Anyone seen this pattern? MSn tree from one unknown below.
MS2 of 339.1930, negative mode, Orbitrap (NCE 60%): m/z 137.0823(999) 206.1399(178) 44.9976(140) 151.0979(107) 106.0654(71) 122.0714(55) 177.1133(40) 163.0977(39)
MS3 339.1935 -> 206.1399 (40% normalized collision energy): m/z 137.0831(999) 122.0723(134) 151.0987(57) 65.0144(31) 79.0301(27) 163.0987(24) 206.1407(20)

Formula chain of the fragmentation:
C18H23N6O- -(C8H7NO)-> C10H16N5-
ADDUCT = [M-H]-
FORMULA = C18H24N6O
SMILES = Cc1cccc(NC(=O)N2CCN(c3cnnc(N(C)C)c3)CC2)c1
